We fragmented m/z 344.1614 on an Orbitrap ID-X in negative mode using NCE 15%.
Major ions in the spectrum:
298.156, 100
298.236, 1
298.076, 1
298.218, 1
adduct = [M+HCOO]-
formula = C17H21N3O2
rdbe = 9
groups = amide, benzene ring, pyrazole
smiles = c1c(NC(=O)C2CCOC2)n[nH]c1-c1cc(C)c(C)cc1C
